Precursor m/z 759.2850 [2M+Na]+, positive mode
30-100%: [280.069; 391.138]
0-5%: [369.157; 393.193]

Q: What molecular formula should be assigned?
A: C19H20N4O4
Q: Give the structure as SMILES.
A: c1(C(=O)Nc2cccc(C(=O)N3CCCCC3C(=O)O)c2)ccnc(C)n1
Q: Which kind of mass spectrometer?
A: Bruker timsTOF Pro 2
Q: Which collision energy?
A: 20/40/60 eV combined
Q: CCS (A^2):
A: 277.2
